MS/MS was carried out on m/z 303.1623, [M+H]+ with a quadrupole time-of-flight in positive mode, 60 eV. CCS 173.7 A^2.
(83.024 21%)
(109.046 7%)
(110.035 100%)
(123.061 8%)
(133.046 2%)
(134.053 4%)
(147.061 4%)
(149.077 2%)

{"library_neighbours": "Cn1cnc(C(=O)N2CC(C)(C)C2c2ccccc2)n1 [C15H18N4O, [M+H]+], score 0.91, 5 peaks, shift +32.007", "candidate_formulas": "C16H19FN4O (+2.4 ppm), C16H27FS2 (+4.0 ppm), C16H22N4S (-4.9 ppm), C11H22N6O2S (+8.4 ppm); 23 CHNOPSFCl formulas within 10 ppm", "formula": "C16H19FN4O", "fragments": "147.061 C10H8F+; 134.053 C9H7F+; 123.061 C8H8F+; 110.035 C4H4N3O+; 109.046 C7H6F+", "diagnostic_ions": "109.046 = fluorobenzyl", "smiles": "c1(C(=O)N2CCC(c3ccc(F)cc3C)CC2)ncn(C)n1", "name": "4-(4-fluoro-2-methylphenyl)-1-(1-methyl-1H-1,2,4-triazole-3-carbonyl)piperidine"}
